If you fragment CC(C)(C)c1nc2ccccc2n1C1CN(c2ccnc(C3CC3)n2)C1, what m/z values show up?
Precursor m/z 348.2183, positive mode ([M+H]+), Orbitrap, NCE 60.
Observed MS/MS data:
54.0337;6(C3H4N+)  80.0493;4  81.0445;11(C4H5N2+)  82.0650;8  94.0649;4  119.0603;41(C7H7N2+)  121.0758;19(C7H9N2+)  131.0603;9(C8H7N2+)  133.0634;5(C7H7N3+)  133.0758;4(C8H9N2+)  148.0869;100(C8H10N3+)  157.0763;6(C10H9N2+)  162.1026;23(C9H12N3+)  174.1028;10(C10H12N3+)  188.1184;3  348.2193;3(C21H26N5+)
